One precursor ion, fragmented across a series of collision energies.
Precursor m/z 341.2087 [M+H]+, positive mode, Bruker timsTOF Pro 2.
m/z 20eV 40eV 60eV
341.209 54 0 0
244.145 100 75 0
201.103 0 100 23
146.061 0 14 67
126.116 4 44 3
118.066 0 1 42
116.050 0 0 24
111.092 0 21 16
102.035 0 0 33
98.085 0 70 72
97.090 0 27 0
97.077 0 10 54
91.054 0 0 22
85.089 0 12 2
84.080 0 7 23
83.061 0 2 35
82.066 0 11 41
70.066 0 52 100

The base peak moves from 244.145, C14H18N3O+, at the lowest energy to 70.066, C4H8N+, at the highest.
{"formula": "C18H24N6O", "smiles": "Cc1nnc(CN2CCN(CCOc3ccc(C#N)cc3)CC2)n1C"}
